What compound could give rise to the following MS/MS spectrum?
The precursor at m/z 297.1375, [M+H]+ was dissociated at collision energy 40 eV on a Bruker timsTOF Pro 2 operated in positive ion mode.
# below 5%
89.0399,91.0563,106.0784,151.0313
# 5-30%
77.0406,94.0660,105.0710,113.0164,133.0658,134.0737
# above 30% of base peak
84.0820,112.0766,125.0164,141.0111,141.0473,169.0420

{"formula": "C15H21ClN2O2", "groups": "amide; secondary amine; benzene ring; piperidine; aryl chloride", "smiles": "CCOc1cc(Cl)ccc1CNC(=O)C1CCNCC1"}
